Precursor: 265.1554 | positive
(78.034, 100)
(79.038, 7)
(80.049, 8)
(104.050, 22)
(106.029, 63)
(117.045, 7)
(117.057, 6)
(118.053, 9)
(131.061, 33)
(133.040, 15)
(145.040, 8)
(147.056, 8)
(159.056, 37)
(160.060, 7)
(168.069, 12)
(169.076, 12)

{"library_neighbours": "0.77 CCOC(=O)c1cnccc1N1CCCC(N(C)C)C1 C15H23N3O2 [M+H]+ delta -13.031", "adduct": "[M+H]+", "formula": "C14H20N2O3", "smiles": "CCOC1CCCN(c2ncccc2C(=O)OC)C1", "name": "methyl 2-(3-ethoxypiperidin-1-yl)pyridine-3-carboxylate", "instrument": "Bruker timsTOF Pro 2", "collision_energy": "60 eV", "ccs": "155.6"}
